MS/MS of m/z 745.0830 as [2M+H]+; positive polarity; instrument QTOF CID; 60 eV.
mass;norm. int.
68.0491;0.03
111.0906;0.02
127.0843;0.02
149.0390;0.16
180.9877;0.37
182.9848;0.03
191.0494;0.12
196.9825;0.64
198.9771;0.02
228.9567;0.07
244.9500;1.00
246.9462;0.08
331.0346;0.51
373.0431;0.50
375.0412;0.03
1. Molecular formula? C15H17ClN2O3S2
2. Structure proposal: CC(=O)N1CCC(NS(=O)(=O)c2c(C)sc3ccc(Cl)cc23)C1
3. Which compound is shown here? N-(1-acetylpyrrolidin-3-yl)-5-chloro-2-methyl-1-benzothiophene-3-sulfonamide
